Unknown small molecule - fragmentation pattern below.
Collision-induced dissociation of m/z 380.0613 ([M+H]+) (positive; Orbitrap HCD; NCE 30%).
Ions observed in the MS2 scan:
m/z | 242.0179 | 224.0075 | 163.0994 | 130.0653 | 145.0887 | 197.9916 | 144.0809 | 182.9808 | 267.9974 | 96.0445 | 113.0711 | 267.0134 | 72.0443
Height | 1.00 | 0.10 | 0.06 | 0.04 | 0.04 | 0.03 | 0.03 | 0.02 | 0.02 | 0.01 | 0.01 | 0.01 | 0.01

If [M+H]+ is correct, the neutral compound is 380.0613 - 1.0073 = 379.0540 Da.
Elemental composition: C16H18BrN3O3, +2.3 ppm, RDBE 9.
Taking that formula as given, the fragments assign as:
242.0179 C10H13BrNO+, loss of C6H6N2O2
224.0075 C10H11BrN+, loss of C6H8N2O3
163.0994 C10H13NO+, loss of C6H6BrN2O2
145.0887 C10H11N+, loss of C6H8BrN2O3
130.0653 C9H8N+, loss of C7H11BrN2O3
So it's Cc1cc(CNC(=O)N2CCOC(c3ccccc3Br)C2)on1, which fits C16H18BrN3O3.
